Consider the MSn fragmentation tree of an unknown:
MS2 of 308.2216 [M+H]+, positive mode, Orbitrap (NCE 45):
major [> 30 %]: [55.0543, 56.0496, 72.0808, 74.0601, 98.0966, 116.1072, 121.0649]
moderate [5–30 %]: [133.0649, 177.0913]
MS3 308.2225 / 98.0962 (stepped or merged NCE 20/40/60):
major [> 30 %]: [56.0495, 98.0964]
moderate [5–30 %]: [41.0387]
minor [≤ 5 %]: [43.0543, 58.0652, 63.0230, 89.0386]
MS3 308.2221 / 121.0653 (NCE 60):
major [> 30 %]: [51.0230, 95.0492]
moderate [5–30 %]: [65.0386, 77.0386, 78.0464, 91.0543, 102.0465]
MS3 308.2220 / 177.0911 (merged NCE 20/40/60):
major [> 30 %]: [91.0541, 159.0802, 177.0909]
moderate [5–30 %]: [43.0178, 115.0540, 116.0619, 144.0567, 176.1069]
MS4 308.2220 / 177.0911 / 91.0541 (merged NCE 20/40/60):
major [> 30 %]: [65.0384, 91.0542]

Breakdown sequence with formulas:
C18H30NO3+, minus C12H18O3 gives C6H12N+
C18H30NO3+, minus C10H21NO2 gives C8H9O+
C18H30NO3+, minus C7H17NO gives C11H13O2+, minus C4H6O2 gives C7H7+
Q: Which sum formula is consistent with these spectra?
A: C18H29NO3
Q: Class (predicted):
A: Tyrosols and derivatives
Q: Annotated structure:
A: C(NC(C)C)C(O)COc1ccc(CCOCC2CC2)cc1
Q: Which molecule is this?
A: Levobetaxolol
